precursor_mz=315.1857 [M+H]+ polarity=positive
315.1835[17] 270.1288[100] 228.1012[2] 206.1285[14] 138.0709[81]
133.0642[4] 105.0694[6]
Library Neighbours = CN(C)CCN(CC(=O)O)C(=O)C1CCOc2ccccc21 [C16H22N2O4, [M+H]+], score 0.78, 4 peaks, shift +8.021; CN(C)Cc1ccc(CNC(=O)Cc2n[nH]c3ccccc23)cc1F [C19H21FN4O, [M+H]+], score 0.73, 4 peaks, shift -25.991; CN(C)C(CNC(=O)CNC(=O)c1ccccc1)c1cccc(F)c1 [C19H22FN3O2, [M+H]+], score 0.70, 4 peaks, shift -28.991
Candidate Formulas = C22H22N2 (+0.4 ppm), C14H23F5N2 (+0.9 ppm), C19H23FN2O (-3.2 ppm), C13H28ClFN2O3 (+3.7 ppm); 10 CHNOPSFCl formulas within 5 ppm
Formula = C19H23FN2O
Neutral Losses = C2H7N (dimethylamine or ethylamine) to 270.1288
Groups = amide, tertiary amine, benzene ring, aryl fluoride
Smiles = Fc1ccc(C(CNC(=O)CCc2ccccc2)N(C)C)cc1
Instrument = Orbitrap ID-X
Collision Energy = NCE 20
